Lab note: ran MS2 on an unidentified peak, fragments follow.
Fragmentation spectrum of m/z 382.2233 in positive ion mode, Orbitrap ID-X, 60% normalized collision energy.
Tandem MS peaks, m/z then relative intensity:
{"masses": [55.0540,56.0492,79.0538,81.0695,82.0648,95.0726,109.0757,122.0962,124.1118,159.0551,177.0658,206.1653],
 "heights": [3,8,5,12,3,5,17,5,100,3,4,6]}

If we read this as [M+H]+, the neutral should be 382.2233 - 1.0073 = 381.2160 Da.
Accurate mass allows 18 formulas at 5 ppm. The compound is C21H27N5O2 (-1.2 ppm, 11 rings plus double bonds).
Interpretation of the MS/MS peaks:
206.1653 C12H20N3+, loss of C9H8N2O2
124.1118 C8H14N+, loss of C13H14N4O2
109.0757 C6H9N2+, loss of C15H19N3O2
95.0726 C6H9N+, loss of C15H19N4O2
81.0695 C6H9+, loss of C15H19N5O2
79.0538 C6H7+, loss of C15H21N5O2
56.0492 C3H6N+, loss of C18H22N4O2
So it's COc1ccc2c(=O)n(CC3CCN(CCn4cc(C)cn4)CC3)cnc2c1, which fits C21H27N5O2.
